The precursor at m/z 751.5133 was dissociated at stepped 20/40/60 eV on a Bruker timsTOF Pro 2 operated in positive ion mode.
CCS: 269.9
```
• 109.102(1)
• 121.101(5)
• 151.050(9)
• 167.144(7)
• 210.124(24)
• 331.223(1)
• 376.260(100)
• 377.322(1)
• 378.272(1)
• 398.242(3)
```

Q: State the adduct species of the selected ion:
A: [2M+H]+
Q: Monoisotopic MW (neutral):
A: 375.2522
Q: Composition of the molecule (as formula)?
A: C21H33N3O3
Q: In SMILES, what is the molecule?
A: CCCN(C(=O)c1cn2c(n1)COCC2)C1CC(OCC)C12CCCCC2
Q: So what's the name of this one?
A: N-{3-ethoxyspiro[3.5]nonan-1-yl}-N-propyl-5H,6H,8H-imidazo[2,1-c][1,4]oxazine-2-carboxamide
